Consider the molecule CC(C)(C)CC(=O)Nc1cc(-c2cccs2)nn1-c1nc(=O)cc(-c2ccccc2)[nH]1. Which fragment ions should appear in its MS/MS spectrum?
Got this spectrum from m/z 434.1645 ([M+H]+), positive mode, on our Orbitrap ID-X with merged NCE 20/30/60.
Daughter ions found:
mass = np.array([336.0910, 166.0434, 434.1641, 171.0553, 57.0697, 103.0540, 246.1055, 190.0434, 188.0817, 185.0706, 69.0082])
ab = np.array([100, 47, 26, 23, 10, 7, 5, 3, 3, 2, 2])
annotation = ["C17H14N5OS+", "C7H8N3S+", "C23H24N5O2S+", "C10H7N2O+", "C4H9+", "", "C13H16N3S+", "C9H8N3S+", "", "", ""]
